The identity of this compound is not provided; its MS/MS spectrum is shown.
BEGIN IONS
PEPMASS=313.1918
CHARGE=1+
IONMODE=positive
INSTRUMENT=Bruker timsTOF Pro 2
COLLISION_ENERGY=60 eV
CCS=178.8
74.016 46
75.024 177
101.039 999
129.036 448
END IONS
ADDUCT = [M+H]+
FORMULA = C19H24N2O2
SMILES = C1(N(C)C)CN(C(=O)c2ccc(C#C)cc2)CC12CCOCC2
NAME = 2-(4-ethynylbenzoyl)-N,N-dimethyl-8-oxa-2-azaspiro[4.5]decan-4-amine
